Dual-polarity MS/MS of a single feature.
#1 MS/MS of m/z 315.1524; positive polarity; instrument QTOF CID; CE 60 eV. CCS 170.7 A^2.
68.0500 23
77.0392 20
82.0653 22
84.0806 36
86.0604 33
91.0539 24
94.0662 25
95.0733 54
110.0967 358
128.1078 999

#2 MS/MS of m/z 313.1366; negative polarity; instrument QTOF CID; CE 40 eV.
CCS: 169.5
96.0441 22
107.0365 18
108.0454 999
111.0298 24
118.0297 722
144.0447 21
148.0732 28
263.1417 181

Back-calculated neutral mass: 314.1451 from 315.1524 as [M+H]+; 314.1439 from 313.1366 as [M-H]-.
What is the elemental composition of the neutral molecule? C15H20F2N2O3
Identify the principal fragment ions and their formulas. from the [M-H]- precursor, 263.1417 C14H19N2O3-; 118.0297 C7H4NO-; 108.0454 C6H6NO-
Structure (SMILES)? CC1CN(C(C)C(=O)Nc2ccccc2OC(F)F)CC1O
